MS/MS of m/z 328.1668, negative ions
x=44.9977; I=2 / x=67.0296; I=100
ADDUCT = [M-H]-
CANDIDATE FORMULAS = C18H23N3O3 (+0.4 ppm), C10H25ClFN7O2 (-0.5 ppm), C12H24N7O2P (+3.5 ppm); 17 CHNOPSFCl formulas within 5 ppm
FORMULA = C18H23N3O3
SMILES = Cc1ccccc1CNC1CC(Cn2cc(C(=O)O)cn2)CC1O
INSTRUMENT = Orbitrap ID-X
COLLISION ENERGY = NCE 60
